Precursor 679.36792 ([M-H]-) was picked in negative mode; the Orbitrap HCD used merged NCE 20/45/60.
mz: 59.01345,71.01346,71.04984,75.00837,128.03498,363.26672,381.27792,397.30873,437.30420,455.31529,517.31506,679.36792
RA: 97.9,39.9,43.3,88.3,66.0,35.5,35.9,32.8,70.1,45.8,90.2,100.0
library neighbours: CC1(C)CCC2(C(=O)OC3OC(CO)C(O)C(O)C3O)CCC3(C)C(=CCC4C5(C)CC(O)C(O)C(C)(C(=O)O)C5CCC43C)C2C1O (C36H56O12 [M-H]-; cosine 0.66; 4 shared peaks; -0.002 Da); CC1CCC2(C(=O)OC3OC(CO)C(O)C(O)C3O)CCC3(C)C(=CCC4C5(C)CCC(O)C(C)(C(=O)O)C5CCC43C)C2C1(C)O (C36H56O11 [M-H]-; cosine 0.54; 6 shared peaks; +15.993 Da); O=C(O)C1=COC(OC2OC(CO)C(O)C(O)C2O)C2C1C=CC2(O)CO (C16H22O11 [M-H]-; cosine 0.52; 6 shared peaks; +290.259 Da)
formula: C36H56O12
neutral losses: C6H10O5 (an anhydrohexose) to 517.31506
class: Terpene glycosides
groups: carboxylic acid, ester, alcohol, glycoside
name: Suavissimoside R1
smiles: CC1CCC2(C(=O)OC3OC(CO)C(O)C(O)C3O)CCC3(C)C(=CCC4C5(C)CC(O)C(O)C(C)(C(=O)O)C5CCC43C)C2C1(C)O
main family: Rosaceae
